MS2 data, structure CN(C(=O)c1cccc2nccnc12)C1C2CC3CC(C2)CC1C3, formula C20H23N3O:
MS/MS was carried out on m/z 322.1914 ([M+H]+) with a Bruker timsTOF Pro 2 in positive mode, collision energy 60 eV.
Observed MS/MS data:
67.0551:7
77.0392:18 = C6H5+
79.0547:17 = C6H7+
81.0704:10 = C6H9+
91.0547:14
93.0704:31 = C7H9+
102.0341:24
105.0704:2 = C8H9+
107.0859:14 = C8H11+
129.0450:100 = C8H5N2+
135.1173:17 = C10H15+
143.0611:6
147.0559:3
157.0412:62 = C9H5N2O+
170.0715:3 = C10H8N3+
